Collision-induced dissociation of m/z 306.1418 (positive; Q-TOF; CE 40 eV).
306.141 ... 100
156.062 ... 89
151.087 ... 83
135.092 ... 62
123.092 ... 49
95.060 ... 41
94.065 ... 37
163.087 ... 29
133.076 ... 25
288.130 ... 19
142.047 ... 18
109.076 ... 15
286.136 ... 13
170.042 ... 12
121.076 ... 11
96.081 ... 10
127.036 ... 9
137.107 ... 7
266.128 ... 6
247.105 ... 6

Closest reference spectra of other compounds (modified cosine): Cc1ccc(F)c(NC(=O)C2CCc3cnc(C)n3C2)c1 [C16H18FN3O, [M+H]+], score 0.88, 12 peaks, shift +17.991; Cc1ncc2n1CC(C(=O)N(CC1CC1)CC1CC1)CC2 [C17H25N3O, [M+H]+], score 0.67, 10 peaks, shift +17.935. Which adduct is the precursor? [M+H]+. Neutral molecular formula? C16H17F2N3O. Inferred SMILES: Cc1ncc2n1CC(C(=O)Nc1cccc(C(F)F)c1)CC2.
